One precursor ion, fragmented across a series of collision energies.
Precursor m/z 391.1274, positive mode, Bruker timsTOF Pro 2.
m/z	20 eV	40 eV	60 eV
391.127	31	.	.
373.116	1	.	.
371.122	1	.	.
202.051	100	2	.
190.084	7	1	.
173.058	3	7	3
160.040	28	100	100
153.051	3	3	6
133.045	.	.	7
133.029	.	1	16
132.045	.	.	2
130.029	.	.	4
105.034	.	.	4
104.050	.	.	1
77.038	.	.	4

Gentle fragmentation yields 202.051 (C11H8NO3+) as the main ion, while stronger fragmentation makes 160.040 (C9H6NO2+) the main ion.
{"adduct": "[M+H]+", "formula": "C20H17F3N2O3", "smiles": "O=C(CCN1C(=O)c2ccccc2C1=O)NCCc1ccc(C(F)(F)F)cc1"}
